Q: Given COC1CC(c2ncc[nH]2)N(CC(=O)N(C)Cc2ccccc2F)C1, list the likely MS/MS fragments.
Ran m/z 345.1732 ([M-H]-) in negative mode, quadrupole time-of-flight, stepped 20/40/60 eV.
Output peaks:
(117.0459 22) (C7H5N2-)
(119.0616 31) (C7H7N2-)
(144.0556 25) (C8H6N3-)
(146.0721 27) (C8H8N3-)
(174.0673 31) (C9H8N3O-)
(178.0987 46) (C9H12N3O-)
(206.0938 71) (C10H12N3O2-)
(345.1729 100) (C18H22FN4O2-)
